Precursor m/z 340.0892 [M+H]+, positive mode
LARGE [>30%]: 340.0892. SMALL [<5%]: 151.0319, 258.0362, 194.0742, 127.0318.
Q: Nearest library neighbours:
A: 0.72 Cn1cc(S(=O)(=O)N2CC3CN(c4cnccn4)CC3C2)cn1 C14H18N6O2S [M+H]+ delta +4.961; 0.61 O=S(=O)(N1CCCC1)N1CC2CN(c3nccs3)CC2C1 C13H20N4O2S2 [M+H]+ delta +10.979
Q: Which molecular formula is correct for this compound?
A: C13H17N5O2S2
Q: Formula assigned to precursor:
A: C13H18N5O2S2+
Q: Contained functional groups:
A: sulfonamide; pyrrolidine; imidazole; thiazole
Q: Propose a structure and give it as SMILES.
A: Cn1ccnc1S(=O)(=O)N1CC2CN(c3nccs3)CC2C1
Q: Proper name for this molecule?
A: 2-{5-[(1-methyl-1H-imidazol-2-yl)sulfonyl]-octahydropyrrolo[3,4-c]pyrrol-2-yl}-1,3-thiazole
Q: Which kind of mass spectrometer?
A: Orbitrap ID-X
Q: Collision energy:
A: NCE 20%
